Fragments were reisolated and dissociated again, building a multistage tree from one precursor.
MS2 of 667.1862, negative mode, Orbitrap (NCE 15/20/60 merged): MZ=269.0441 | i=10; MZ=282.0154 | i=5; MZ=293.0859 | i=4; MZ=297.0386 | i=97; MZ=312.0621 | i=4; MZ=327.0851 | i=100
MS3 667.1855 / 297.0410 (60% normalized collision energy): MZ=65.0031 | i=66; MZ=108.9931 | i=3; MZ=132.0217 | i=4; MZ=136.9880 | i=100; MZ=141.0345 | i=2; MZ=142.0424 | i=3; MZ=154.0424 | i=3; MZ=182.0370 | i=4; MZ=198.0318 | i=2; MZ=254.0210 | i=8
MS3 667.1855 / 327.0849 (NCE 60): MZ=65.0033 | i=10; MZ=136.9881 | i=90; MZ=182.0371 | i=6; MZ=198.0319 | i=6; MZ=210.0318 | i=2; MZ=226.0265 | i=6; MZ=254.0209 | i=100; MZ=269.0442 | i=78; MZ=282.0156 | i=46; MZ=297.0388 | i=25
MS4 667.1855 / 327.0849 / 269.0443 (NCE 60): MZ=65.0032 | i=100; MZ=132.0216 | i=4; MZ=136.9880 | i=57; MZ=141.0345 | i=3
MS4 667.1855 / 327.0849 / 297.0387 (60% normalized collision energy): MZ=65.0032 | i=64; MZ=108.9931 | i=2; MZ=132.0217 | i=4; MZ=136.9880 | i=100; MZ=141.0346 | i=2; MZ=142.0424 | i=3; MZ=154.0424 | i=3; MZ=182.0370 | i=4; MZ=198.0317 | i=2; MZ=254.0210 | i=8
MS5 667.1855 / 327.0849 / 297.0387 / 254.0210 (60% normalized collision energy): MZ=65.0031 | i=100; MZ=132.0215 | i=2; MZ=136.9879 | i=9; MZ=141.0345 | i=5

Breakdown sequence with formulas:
C30H35O17-, minus C12H20O11 gives C18H15O6-, minus C3H6O gives C15H9O5-
C30H35O17-, minus C12H20O11 gives C18H15O6-, minus C2H6 gives C16H9O6-, minus C2H3O gives C14H6O5-
{"adduct": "[M+HCOO]-", "formula": "C29H34O15", "smiles": "COc1ccc(-c2coc3c(OC)c(OC)cc(OC4OC(CO)C(O)C(O)C4OC4OCC(O)C(O)C4O)c3c2=O)cc1"}
